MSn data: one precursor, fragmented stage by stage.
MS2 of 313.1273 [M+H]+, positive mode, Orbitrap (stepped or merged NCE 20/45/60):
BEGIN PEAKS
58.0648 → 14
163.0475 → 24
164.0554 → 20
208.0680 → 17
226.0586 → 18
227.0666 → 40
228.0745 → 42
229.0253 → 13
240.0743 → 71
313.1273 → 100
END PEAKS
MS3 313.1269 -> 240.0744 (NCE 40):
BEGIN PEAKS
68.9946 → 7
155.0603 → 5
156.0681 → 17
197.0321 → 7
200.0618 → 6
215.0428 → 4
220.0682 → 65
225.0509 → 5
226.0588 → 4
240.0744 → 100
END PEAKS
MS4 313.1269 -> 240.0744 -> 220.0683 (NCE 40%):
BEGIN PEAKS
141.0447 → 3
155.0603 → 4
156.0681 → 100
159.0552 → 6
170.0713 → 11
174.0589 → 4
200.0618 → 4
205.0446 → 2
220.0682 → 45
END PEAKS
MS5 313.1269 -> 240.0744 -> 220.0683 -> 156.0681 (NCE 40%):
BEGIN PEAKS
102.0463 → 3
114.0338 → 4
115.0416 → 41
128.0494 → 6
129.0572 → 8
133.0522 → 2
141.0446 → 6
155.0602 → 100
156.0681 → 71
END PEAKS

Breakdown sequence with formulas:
C14H16F3N4O+ -(C3H7NO)-> C11H9F3N3+ -(FH)-> C11H8F2N3+ -(CF2N)-> C10H8N2+
{"formula": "C14H15F3N4O", "smiles": "n1c(C(F)(F)F)nc2ccccc2c1N(C)CC(=O)NCC"}
